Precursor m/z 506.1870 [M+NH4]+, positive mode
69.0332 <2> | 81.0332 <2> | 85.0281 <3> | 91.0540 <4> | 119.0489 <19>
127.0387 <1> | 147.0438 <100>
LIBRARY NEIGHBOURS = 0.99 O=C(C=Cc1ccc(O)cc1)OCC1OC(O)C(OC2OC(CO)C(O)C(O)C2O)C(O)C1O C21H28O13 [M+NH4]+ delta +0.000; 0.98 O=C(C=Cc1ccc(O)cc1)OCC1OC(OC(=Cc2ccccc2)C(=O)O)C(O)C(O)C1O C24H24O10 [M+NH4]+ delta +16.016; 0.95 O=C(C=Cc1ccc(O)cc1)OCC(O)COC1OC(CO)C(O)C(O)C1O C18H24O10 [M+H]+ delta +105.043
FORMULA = C21H28O13
RDBE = 8
GROUPS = ester, phenol, alcohol, glycoside, benzene ring
SMILES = O=C(C=Cc1ccc(O)cc1)OCC1OC(OC2(CO)OC(CO)C(O)C2O)C(O)C(O)C1O
INSTRUMENT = Orbitrap ID-X
COLLISION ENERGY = NCE 60
